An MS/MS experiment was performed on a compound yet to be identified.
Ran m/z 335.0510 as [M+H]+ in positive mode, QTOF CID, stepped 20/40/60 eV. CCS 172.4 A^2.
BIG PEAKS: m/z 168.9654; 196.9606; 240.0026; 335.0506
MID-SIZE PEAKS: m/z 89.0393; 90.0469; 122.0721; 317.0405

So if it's [M+H]+, the molecule itself is 335.0510 - 1.0073 = 334.0437 Da.
Elemental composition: C14H15BrN4O, +2.4 ppm, RDBE 9.
The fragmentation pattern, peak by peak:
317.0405 C14H14BrN4+, loss of water (H2O)
240.0026 C10H11BrNO+, loss of C4H5N3
196.9606 C8H6BrO+, loss of C6H10N4
168.9654 C7H6Br+, loss of C7H10N4O
122.0721 C6H8N3+, loss of C8H8BrNO
90.0469 C7H6+, loss of C7H10BrN4O
89.0393 C7H5+, loss of C7H11BrN4O
Product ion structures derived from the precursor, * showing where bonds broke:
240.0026 *CCNC(=O)c1cc(Br)ccc1C
196.9606 *C(=O)c1cc(Br)ccc1C
168.9654 *c1cc(Br)ccc1C
122.0721 *CCNc1cnccn1
Confirmed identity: 5-bromo-2-methyl-N-{2-[(pyrazin-2-yl)amino]ethyl}benzamide, C14H15BrN4O, c1(C(=O)NCCNc2cnccn2)cc(Br)ccc1C
Isomeric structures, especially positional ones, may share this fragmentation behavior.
